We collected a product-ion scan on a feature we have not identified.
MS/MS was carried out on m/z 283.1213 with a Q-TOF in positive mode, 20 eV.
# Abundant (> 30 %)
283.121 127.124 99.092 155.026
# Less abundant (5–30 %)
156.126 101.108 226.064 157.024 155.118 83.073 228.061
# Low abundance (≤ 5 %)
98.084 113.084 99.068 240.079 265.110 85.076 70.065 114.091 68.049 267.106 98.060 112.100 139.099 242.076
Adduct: [M+H]+
Formula: C14H19ClN2O2
Smiles: CC1CN(C(=O)C(C)Oc2ccccc2Cl)CCN1
